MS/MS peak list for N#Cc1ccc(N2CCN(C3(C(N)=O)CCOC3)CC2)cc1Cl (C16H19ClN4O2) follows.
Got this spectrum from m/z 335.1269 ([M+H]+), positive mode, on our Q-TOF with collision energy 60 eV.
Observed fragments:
# ++ (5-30%)
70.066, 135.995, 142.053, 143.061, 155.061, 156.069, 157.076, 165.022, 177.022, 179.038, 190.029, 204.032, 218.048, 234.079
# +++ (above 30% of base peak)
163.006, 191.038, 219.056
